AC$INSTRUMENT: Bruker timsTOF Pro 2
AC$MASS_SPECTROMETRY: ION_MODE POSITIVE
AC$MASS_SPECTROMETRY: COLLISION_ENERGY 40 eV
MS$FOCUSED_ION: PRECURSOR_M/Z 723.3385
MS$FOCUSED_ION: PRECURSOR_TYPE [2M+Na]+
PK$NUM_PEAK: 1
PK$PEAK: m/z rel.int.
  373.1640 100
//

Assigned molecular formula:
C20H22N4O2
